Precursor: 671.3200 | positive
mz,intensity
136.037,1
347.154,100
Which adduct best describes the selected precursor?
[2M+Na]+
Which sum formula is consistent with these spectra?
C17H22F2N2O2
SMILES:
CC(=O)N(C)CC(=O)NCC1(c2c(F)cccc2F)CCCC1
Instrument:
Bruker timsTOF Pro 2
Collision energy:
60 eV
CCS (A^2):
250.1
